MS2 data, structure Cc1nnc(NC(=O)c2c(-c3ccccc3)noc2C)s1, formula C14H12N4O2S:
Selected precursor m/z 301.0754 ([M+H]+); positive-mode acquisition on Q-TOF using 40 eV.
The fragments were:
    77.0387 [114] C6H5+
    116.0281 [47] C3H6N3S+
    116.0497 [102] C8H6N+
    144.0451 [1000] C9H6NO+
Collision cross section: 163.1
